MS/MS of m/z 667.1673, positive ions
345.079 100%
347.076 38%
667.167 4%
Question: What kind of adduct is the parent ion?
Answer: [2M+Na]+
Question: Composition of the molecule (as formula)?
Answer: C16H16ClFN2O2
Question: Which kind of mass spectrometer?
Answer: Bruker timsTOF Pro 2
Question: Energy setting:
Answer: 20 eV
Question: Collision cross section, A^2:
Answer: 235.1
